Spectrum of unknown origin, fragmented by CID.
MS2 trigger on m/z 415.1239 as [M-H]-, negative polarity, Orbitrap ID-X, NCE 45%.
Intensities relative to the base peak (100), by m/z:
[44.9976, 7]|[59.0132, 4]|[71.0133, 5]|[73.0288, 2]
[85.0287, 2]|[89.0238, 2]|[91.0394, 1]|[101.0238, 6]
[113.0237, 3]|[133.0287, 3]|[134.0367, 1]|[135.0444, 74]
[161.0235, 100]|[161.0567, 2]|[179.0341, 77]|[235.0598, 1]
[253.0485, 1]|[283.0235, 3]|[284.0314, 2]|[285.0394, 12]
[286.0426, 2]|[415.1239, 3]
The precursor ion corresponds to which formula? C18H23O11-
The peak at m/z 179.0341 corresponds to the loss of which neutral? C9H16O7
Substructure-indicative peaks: 179.0341 = caffeate, 113.0237 = hexuronic-acid or hexose ring fragment, 59.0132 = acetate or sugar cross-ring ion
Determine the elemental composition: C18H24O11
What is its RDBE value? 7
Detected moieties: ester; phenol; alcohol; glycoside; benzene ring
Structure, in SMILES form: O=C(C=Cc1ccc(O)c(O)c1)OCC(O)COC1OC(CO)C(O)C(O)C1O
Molecule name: Regaloside C
Genus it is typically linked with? Lilium
